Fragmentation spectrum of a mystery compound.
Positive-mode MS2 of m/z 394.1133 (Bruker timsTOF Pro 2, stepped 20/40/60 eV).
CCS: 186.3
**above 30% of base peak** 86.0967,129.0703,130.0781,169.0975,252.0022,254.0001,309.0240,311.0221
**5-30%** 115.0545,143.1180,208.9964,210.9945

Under [M+H]+, neutral M equals 394.1133 - 1.0073 = 393.1060 Da.
The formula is C18H24BrN3O2 (+2.1 ppm, RDBE 8).
Consistent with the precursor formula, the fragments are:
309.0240 C13H14BrN2O2+, loss of piperidine (C5H11N)
252.0022 C11H11BrNO+, loss of C7H14N2O
208.9964 C10H10Br+, loss of C8H15N3O2
169.0975 C8H13N2O2+, loss of C10H12BrN
143.1180 C7H15N2O+, loss of C11H10BrNO
130.0781 C10H10+, loss of C8H15BrN3O2
129.0703 C10H9+, loss of C8H16BrN3O2
115.0545 C9H7+, loss of C9H18BrN3O2
86.0967 C5H12N+, loss of C13H13BrN2O2
Solution: 2-(4-bromophenyl)-N-[2-oxo-2-(piperidin-1-yl)ethyl]pyrrolidine-1-carboxamide (C18H24BrN3O2), SMILES C(NC(=O)N1CCCC1c1ccc(Br)cc1)C(=O)N1CCCCC1.
